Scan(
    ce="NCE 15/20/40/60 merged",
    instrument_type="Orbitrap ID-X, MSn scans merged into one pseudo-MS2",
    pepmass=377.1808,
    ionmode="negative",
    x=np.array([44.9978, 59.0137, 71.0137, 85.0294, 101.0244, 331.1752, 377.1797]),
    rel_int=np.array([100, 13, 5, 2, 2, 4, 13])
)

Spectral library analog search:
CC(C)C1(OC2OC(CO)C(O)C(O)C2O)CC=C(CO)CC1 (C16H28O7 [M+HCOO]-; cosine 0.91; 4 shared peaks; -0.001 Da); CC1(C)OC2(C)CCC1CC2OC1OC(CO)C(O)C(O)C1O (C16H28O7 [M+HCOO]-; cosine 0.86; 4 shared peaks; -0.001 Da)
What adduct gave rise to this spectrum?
[M+HCOO]-
Chemical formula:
C16H28O7
What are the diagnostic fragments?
59.0137 = acetate or sugar cross-ring ion
What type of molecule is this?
Fatty acyl glycosides
Identify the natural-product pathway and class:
Terpenoids / Monoterpenoids
SMILES:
C(C)(=CCCC(C)(O)C=C)COC1OC(CO)C(O)C(O)C1O
Assigned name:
Betulalbuside A
Which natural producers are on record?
Viburnum orientale, Centella erecta and 2 more
